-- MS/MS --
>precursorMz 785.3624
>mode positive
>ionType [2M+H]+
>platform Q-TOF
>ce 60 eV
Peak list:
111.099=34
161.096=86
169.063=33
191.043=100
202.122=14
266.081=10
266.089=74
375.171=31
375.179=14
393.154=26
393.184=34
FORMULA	C20H28N2O4S
PRECURSOR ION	C40H57N4O8S2+
SMILES	O=C(NC1CCOC1C1CC1)c1ccc(S(=O)(=O)N2CCCCCC2)cc1
